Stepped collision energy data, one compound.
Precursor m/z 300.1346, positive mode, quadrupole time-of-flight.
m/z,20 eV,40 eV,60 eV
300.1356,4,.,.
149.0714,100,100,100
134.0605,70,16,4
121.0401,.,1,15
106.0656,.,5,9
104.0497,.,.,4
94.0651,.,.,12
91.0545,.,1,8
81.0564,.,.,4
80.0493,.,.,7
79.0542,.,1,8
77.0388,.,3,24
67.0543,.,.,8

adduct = [M+H]+
fragments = 149.0714 C8H9N2O+, 134.0605 C8H8NO+, 121.0401 C6H5N2O+, 94.0651 C6H8N+, 77.0388 C6H5+
formula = C16H17N3O3
smiles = Cc1cc(C(=O)O)ccc1NC(=O)c1n[nH]c2c1CCCC2
name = 3-methyl-4-(4,5,6,7-tetrahydro-1H-indazole-3-amido)benzoic acid
